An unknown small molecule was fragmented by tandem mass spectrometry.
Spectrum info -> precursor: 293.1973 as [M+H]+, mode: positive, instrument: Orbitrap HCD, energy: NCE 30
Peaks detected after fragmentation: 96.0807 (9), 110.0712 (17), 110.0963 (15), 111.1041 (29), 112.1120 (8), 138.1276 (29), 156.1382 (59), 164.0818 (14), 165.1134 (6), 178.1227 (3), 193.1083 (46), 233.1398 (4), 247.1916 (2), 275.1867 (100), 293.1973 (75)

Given [M+H]+, one obtains M = 293.1973 - 1.0073 = 292.1900 Da.
Neutral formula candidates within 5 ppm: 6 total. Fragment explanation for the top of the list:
C15H24N4O2 +0.3 ppm, 100%
C10H25ClN8 +3.3 ppm, 42%
C12H25FN4O3 -3.6 ppm, 43%
Formula C15H24N4O2 matches the most product ion signal (+0.3 ppm, 6 rings plus double bonds).
Product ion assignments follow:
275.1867 C15H23N4O+, loss of water (H2O)
193.1083 C9H13N4O+, loss of C6H12O
156.1382 C9H18NO+, loss of C6H7N3O
138.1276 C9H16N+, loss of C6H9N3O2
111.1041 C7H13N+, loss of C8H12N3O2
110.0963 C7H12N+, loss of C8H13N3O2
110.0712 C5H8N3+, loss of C10H17NO2
Likely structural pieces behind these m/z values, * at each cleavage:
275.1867 *C1CCN(C2CCN(c3cnn(C)c3)C2=O)CC1(C)C
156.1382 *CC(*)N1CCC(O)C(C)(C)C1
111.1041 *C1CCN(*)CC1(C)C
110.0963 *C1CCN(*)CC1(C)C
Pretty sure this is Cn1cc(N2CCC(N3CCC(O)C(C)(C)C3)C2=O)cn1 - formula checks out as C15H24N4O2.
